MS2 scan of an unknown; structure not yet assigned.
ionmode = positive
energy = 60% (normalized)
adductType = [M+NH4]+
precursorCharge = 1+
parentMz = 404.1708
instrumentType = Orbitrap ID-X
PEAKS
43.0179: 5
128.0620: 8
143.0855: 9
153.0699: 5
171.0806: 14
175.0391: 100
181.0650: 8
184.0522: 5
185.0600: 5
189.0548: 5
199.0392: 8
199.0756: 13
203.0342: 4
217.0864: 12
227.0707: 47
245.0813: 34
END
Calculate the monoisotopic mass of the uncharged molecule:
386.1366
Calculated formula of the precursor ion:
C21H26NO7+
Annotate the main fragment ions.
245.0813 C14H13O4+; 227.0707 C14H11O3+; 175.0391 C10H7O3+
m/z 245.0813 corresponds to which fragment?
C14H13O4+
Loss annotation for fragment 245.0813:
C7H13NO3
Write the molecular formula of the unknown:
C21H22O7
What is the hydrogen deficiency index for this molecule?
11
Compound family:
Coumarins and derivatives / Pyranocoumarins
Groups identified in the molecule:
ester, benzene ring
Structure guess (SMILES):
CC=C(C)C(=O)OC1c2c(ccc3ccc(=O)oc23)OC(C)(C)C1OC(C)=O
What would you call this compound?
Pteryxin
